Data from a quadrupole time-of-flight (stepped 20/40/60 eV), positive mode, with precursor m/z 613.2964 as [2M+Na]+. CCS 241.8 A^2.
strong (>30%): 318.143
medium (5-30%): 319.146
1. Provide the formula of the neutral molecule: C14H21N3O4
2. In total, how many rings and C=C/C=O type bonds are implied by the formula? 6
